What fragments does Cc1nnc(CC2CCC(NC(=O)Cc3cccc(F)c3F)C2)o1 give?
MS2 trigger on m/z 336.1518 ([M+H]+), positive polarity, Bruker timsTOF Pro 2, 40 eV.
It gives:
mz,intensity,formula
67.0542,12,C5H7+
81.0698,3,C6H9+
99.0555,38,C4H7N2O+
123.0920,3,C7H11N2+
127.0359,45,C7H5F2+
140.1190,7,C7H14N3+
165.1029,100,
172.0577,4,C8H8F2NO+
182.1291,12,C9H16N3O+
